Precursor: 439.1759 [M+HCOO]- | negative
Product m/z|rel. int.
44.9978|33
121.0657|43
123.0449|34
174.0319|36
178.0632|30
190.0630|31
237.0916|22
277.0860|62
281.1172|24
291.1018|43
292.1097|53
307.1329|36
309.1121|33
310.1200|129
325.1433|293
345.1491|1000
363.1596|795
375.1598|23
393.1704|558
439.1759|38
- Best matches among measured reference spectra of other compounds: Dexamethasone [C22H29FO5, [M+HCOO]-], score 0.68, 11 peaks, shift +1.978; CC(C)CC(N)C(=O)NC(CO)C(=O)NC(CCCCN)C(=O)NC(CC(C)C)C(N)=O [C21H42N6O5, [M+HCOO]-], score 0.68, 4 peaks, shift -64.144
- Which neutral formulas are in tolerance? C22H28F2O2S (-0.3 ppm), C18H32Cl2N2O3 (-3.3 ppm), C21H27FO6 (-3.7 ppm); 51 CHNOPSFCl formulas within 5 ppm
- So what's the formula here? C21H27FO6
- Annotated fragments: 393.1704 C21H26FO6-; 363.1596 C20H24FO5-; 345.1491 C20H22FO4-; 325.1433 C20H21O4-; 310.1200 C19H18O4-; 307.1329 C20H19O3-; 292.1097 C19H16O3-; 121.0657 C8H9O-
- Parent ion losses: CH2O2 (formic acid from the adduct) to 393.1704
- Assigned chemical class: Hydroxysteroids
- Identity: triamcinolone
- In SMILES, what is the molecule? CC12C=CC(=O)C=C1CCC1C3CC(O)C(O)(C(=O)CO)C3(C)CC(O)C12F
- Instrument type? Orbitrap ID-X, MSn scans merged into one pseudo-MS2
- Energy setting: NCE 15/20/40/60 merged
